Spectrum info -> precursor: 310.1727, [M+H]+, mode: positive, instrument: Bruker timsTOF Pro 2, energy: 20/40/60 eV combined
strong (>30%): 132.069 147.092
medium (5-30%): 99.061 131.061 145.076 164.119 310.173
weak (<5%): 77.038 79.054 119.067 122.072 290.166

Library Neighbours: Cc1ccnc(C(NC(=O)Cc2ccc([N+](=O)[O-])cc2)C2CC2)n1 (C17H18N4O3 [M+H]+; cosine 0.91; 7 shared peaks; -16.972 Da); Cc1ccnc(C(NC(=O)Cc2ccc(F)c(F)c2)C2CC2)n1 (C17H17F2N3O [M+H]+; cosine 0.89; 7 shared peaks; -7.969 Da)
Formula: C16H21F2N3O
Precursor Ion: C16H22F2N3O+
Fragments: 147.092 C9H11N2+, 145.076 C9H9N2+, 132.069 C8H8N2+
Groups: amide, pyrimidine
Smiles: Cc1ccnc(C(NC(=O)C2CCC(F)(F)CC2)C2CC2)n1
